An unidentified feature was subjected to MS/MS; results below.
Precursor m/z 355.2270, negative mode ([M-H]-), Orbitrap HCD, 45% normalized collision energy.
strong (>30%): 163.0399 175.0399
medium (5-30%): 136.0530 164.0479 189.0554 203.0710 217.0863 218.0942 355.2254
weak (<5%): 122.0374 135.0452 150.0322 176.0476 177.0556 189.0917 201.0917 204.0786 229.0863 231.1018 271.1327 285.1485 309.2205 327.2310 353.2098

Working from [M-H]-: M = 355.2270 + 1.0073 = 356.2343 Da.
Searched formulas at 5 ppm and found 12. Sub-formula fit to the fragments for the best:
C21H34F2S -1.8 ppm, 92%
C23H32O3 -2.4 ppm, 100%
C16H32N6OS -4.4 ppm, 97%
m/z 327.2310 cannot arise from C16H32N6OS, but from C23H32O3 it is readily C22H31O2-.
Fragment-based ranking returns C23H32O3; error = -2.4 ppm, RDBE = 8.
With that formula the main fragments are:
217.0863 C13H13O3-, loss of C10H18
203.0710 C12H11O3-, loss of C11H20
164.0479 C9H8O3-, loss of C14H23
163.0399 C9H7O3-, loss of C14H24
136.0530 C8H8O2-, loss of C15H23O
Explained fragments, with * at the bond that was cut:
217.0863 *CC(C)=CCc1c(O)cc(C)c(C=O)c1O
203.0710 *C(C)=CCc1c(O)cc(C)c(C=O)c1O
164.0479 *Cc1c(O)cc(C)c(C=O)c1O
163.0399 *Cc1c(O)cc(C)c(C=O)c1O
Compound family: Sesquiterpenoids
Top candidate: Ilicicolin B, C23H32O3, SMILES CC(C)=CCCC(C)=CCCC(C)=CCc1c(O)cc(C)c(C=O)c1O
